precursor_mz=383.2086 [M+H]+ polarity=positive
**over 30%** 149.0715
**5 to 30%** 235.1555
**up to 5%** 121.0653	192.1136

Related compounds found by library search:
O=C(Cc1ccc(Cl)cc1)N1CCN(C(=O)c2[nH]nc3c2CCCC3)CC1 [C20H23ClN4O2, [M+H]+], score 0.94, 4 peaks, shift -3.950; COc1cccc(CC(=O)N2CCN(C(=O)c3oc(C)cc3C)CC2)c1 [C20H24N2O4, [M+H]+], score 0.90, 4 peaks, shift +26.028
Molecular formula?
C21H26N4O3
Q: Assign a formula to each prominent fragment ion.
235.1555 C12H19N4O+, 192.1136 C10H14N3O+, 149.0715 C8H9N2O+
Suggested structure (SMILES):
COc1cccc(CC(=O)N2CCN(C(=O)c3cc(C4CC4)n(C)n3)CC2)c1
Name:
1-[4-(5-cyclopropyl-1-methyl-1H-pyrazole-3-carbonyl)piperazin-1-yl]-2-(3-methoxyphenyl)ethan-1-one
MS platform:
Bruker timsTOF Pro 2
CE:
40 eV
CCS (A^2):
184.0
